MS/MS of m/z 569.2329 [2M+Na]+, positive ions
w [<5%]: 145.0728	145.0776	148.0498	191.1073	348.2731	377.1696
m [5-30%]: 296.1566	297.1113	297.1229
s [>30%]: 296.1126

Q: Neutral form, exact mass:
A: 273.1226
Q: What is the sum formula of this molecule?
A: C13H15N5O2
Q: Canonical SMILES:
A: Cn1ccnc(NC(=O)NCCc2ccccn2)c1=O
Q: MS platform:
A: Bruker timsTOF Pro 2
Q: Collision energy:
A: 20 eV
Q: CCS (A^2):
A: 242.2
